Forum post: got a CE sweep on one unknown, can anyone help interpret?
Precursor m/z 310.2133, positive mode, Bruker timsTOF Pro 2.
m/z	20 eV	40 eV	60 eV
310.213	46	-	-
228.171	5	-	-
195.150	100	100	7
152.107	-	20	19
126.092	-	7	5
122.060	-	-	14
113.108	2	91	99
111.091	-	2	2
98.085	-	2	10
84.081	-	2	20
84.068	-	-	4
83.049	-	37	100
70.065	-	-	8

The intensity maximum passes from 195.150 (C11H19N2O+) at low energy to 83.049 (C5H7O+) at high energy.
In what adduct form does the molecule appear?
[M+H]+
Q: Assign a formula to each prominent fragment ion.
195.150 C11H19N2O+, 152.107 C9H14NO+, 122.060 C7H8NO+, 113.108 C6H13N2+, 84.081 C5H10N+, 83.049 C5H7O+
Assigned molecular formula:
C16H27N3O3
Best-matching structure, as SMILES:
CC1CC1C(=O)N1CCN(C(C)C(=O)N2CCOCC2)CC1
